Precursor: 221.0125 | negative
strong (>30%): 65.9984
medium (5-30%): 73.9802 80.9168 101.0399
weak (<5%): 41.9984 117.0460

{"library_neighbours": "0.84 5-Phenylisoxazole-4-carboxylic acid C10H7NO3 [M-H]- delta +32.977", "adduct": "[M-H]-", "formula": "C10H7ClN2O2", "smiles": "O=c1cc(Cl)[nH]n(-c2ccccc2)c1=O", "instrument": "Orbitrap ID-X", "collision_energy": "NCE 60%"}
